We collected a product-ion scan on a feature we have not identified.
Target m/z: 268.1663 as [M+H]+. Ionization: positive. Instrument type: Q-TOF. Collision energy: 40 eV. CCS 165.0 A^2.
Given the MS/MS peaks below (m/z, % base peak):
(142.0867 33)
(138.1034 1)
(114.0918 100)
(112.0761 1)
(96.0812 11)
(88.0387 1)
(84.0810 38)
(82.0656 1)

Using [M+H]+, the arithmetic 268.1663 - 1.0073 gives 267.1590 Da for M.
Neutral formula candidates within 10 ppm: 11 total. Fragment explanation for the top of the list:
C10H22FN3O4 -1.5 ppm, 75%
C13H21N3O3 +2.7 ppm, 100%
C11H18FN7 -6.5 ppm, 82%
C7H22N7O2P +6.6 ppm, 100%
Tied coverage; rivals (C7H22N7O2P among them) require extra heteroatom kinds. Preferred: C13H21N3O3, +2.7 ppm, RDBE 5.
Identify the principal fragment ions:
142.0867 C7H12NO2+, loss of C6H10N2O
114.0918 C6H12NO+, loss of C7H10N2O2
96.0812 C6H10N+, loss of C7H12N2O3
84.0810 C5H10N+, loss of C8H12N2O3; tetrahydropyridinium (piperidine type)
Likely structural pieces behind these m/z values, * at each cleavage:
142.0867 *CN1CCCCC1C(=O)O
114.0918 *C(=O)C1CCCCN1*
96.0812 *CN1CCCCC1*
84.0810 *C1CCCCN1*
Match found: C13H21N3O3 / CCCCc1nc(CN2CCCCC2C(=O)O)no1
